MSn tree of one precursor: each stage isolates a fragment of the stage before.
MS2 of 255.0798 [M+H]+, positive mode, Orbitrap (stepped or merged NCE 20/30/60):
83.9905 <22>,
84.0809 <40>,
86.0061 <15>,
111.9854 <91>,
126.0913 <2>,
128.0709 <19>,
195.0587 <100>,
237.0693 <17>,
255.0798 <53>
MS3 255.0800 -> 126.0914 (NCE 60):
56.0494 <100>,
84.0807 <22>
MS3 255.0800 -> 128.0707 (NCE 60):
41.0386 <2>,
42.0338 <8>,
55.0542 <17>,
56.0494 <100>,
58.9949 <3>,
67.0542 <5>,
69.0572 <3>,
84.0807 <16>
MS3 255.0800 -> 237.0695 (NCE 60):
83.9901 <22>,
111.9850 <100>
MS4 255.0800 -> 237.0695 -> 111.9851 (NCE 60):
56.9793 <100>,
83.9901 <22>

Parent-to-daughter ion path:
C11H15N2O3S+ -(C4H3NO2S)-> C7H12NO+
C11H15N2O3S+ -(C5H5NOS)-> C6H10NO2+
C11H15N2O3S+ -(H2O)-> C11H13N2O2S+ -(C7H11NO)-> C4H2NOS+
{"formula": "C11H14N2O3S", "smiles": "O=C(O)CC1CCCCN1C(=O)c1cncs1"}
